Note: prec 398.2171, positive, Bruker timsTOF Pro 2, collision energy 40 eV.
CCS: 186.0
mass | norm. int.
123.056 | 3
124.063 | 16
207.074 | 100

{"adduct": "[M+H]+", "neutral_mass": "397.2089", "formula": "C19H26F3N5O", "groups": "tertiary amine, pyridine, pyrrolidine, pyrazole, trifluoromethyl", "smiles": "Cc1cccc(NCC2CCN(Cc3c(C)nn(C)c3OCC(F)(F)F)C2)n1"}
